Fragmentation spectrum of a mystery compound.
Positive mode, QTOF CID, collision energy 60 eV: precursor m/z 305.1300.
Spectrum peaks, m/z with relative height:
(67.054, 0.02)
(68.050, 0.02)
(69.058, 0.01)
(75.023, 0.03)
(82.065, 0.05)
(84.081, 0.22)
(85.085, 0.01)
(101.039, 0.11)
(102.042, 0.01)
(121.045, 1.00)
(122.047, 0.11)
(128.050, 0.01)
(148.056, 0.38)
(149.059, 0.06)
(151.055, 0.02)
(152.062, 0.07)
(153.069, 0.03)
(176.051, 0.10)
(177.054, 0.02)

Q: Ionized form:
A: [M+H]+
Q: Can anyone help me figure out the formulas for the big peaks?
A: 176.051 C10H7FNO+; 148.056 C9H7FN+; 84.081 C5H10N+
Q: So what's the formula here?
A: C16H17FN2O3
Q: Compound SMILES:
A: Cc1ccc(F)c2[nH]c(C(=O)N3CCC(C)(C(=O)O)C3)cc12
